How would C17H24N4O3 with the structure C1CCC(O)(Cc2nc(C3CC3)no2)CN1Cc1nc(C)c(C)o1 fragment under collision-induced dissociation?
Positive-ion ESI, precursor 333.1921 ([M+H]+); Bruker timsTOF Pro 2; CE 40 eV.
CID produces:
INTENSE (over 30%): 236.1400 [C12H18N3O2+] 112.0765 [C6H10NO+] 110.0609 [C6H8NO+]
MODERATE (5 to 30%): 218.1297 [C12H16N3O+] 206.1298 [C11H16N3O+] 164.1192 [C9H14N3+] 110.0975 [C7H12N+] 96.0820 [C6H10N+]
FAINT (up to 5%): 151.0880 [C8H11N2O+] 149.0719 [C8H9N2O+] 136.0764 [C8H10NO+] 126.0924 [C7H12NO+] 124.0766 [C7H10NO+] 122.0609 [C7H8NO+] 111.0926 [C6H11N2+] 98.0611 [C5H8NO+] 95.0612 [C5H7N2+]
Ion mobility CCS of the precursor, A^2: 182.0
